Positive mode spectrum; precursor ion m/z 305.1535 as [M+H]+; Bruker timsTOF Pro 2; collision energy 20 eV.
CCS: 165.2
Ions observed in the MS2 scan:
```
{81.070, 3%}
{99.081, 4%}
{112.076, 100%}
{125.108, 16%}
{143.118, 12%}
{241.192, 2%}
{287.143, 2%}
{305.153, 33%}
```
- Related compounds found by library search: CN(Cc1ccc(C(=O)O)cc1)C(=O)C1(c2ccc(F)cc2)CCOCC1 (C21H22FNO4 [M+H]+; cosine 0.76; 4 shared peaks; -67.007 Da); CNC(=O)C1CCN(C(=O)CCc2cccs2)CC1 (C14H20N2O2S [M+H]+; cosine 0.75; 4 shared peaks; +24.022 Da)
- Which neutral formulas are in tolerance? C12H22FN4O2P (-0.7 ppm), C13H22ClFN4O (-1.3 ppm), C13H24N2O4S (+1.8 ppm), C13H24F4OS (-7.2 ppm); 29 CHNOPSFCl formulas within 10 ppm
- Provide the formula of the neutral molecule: C13H24N2O4S
- Best-matching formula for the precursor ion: C13H25N2O4S+
- Peak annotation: 143.118 C7H15N2O+, 125.108 C7H13N2+, 112.076 C6H10NO+, 99.081 C6H11O+
- Which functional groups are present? lactam; sulfonamide
- Structure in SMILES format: CC1CCC(CS(=O)(=O)N(C)CCN2CCCC2=O)O1
